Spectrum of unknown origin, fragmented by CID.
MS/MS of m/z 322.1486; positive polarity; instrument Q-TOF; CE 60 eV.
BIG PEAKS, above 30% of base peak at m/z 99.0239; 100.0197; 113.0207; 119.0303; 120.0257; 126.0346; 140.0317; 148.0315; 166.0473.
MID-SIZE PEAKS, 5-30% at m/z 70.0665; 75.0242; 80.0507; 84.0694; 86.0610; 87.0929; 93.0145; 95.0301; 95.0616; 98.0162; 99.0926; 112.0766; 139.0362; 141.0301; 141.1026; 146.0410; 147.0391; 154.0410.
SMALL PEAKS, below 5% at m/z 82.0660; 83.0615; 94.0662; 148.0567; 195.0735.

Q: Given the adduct [M+H]+, what is the neutral mass? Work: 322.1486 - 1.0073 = 321.1413 Da.
29 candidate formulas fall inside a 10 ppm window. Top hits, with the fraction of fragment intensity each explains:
C17H21ClFN3 +1.6 ppm, 65%
C15H20FN5S -3.2 ppm, 69%
C15H17F2N5O +3.8 ppm, 97%
C18H16FN5 +7.3 ppm, 68%
C15H20FN5S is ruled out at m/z 113.0207, a fragment that C15H17F2N5O explains as C6H3F2+.
Fragment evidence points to C15H17F2N5O; deviation +3.8 ppm, 9 rings plus double bonds.
Main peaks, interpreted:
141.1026 C7H13N2O+, loss of C8H5F2N3
113.0207 C6H3F2+, loss of C9H15N5O
112.0766 C6H10NO+, loss of C9H8F2N4
99.0926 C5H11N2+, loss of C10H7F2N3O
87.0929 C4H11N2+, loss of C11H7F2N3O
86.0610 C4H8NO+, loss of C11H10F2N4
84.0694 C4H8N2+, loss of C11H10F2N3O
82.0660 C5H8N+, loss of C10H10F2N4O
70.0665 C4H8N+, loss of C11H10F2N4O
Cleaved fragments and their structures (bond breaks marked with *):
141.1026 *CN1CCN(C(C)=O)CC1
113.0207 *c1c(F)cccc1F
112.0766 *CCN(CC*)C(C)=O
99.0926 *CN1CCN(*)CC1
With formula C15H17F2N5O, the structure that explains the spectrum is CC(=O)N1CCN(Cc2cn(-c3c(F)cccc3F)nn2)CC1.
